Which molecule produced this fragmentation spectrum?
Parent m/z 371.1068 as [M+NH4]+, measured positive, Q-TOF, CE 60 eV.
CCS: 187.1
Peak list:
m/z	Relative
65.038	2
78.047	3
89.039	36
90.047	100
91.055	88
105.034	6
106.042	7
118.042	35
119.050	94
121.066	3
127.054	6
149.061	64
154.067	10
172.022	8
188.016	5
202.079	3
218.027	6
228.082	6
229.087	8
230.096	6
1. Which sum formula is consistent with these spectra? C19H15NO4S
2. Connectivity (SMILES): COC(=O)c1cccc(CN2c3cccc4cccc(c34)S2(=O)=O)c1
